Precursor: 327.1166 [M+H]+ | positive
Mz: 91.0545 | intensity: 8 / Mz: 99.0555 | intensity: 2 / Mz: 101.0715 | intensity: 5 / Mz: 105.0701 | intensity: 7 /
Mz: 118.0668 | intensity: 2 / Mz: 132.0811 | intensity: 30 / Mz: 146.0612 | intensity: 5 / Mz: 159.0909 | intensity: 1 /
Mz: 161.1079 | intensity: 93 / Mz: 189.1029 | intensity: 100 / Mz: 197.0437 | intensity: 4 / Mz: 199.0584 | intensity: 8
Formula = C18H18N2O2S
Fragments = 199.0584 C13H11S+, 189.1029 C11H13N2O+, 161.1079 C10H13N2+, 132.0811 C9H10N+, 91.0545 C7H7+
Diagnostic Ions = 91.0545 = benzyl/tropylium
Smiles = O=C1CN(C(=O)C(Sc2ccccc2)c2ccccc2)CCN1
Instrument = Bruker timsTOF Pro 2
Collision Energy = 40 eV
Ccs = 173.7
